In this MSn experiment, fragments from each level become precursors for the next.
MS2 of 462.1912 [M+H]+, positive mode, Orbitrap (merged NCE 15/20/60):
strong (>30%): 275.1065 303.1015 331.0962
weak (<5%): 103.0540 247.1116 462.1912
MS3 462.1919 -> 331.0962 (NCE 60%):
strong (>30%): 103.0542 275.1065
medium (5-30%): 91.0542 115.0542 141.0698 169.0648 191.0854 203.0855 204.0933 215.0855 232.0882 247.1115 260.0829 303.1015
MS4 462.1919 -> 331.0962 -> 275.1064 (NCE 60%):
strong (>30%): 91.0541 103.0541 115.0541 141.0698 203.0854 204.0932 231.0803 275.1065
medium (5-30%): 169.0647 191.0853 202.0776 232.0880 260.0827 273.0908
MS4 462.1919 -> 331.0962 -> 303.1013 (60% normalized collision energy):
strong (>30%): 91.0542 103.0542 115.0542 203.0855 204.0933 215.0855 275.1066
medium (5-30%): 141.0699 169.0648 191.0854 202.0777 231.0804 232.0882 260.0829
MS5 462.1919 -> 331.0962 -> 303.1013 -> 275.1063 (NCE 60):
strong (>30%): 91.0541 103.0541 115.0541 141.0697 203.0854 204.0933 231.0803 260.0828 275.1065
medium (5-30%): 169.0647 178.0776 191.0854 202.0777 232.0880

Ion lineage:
C27H28NO6+ -(C6H13NO2)-> C21H15O4+ -(C2O2)-> C19H15O2+
C27H28NO6+ -(C6H13NO2)-> C21H15O4+ -(CO)-> C20H15O3+ -(CO)-> C19H15O2+
1. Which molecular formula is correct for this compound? C27H27NO6
2. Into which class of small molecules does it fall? Organoheterocyclic compounds > Benzofurans
3. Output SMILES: Cc1oc2cc3oc(=O)c(CC(=O)NC(CC(C)C)C(=O)O)c(C)c3cc2c1-c1ccccc1
4. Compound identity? EiM07-29288
